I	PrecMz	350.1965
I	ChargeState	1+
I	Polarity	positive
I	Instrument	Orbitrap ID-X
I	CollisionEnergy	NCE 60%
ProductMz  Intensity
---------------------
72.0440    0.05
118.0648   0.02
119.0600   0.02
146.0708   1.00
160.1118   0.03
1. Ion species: [M+H]+
2. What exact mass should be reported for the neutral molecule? 349.1903
3. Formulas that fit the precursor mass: C17H29F2NO2S (+1.5 ppm), C20H23N5O (-3.0 ppm), C14H28ClF4N3 (-4.5 ppm); 16 CHNOPSFCl formulas within 5 ppm
4. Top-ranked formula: C20H23N5O
5. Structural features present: amide, tertiary amine, benzene ring, pyridine, pyrazole
6. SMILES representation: Cc1cnc2c(cnn2CC(=O)NCCN2CCc3ccccc3C2)c1
